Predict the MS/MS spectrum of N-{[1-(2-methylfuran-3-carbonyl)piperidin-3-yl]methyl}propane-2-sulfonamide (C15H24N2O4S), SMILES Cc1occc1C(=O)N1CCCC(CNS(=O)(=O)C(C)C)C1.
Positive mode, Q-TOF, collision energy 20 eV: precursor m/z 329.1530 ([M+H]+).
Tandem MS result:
| Peak m/z | Height |
| ----- | ----- |
| 109.029 | 96 |
| 141.103 | 18 |
| 206.118 | 4 |
| 221.133 | 5 |
| 223.145 | 6 |
| 247.111 | 3 |
| 329.154 | 100 |
Collision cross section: 172.2
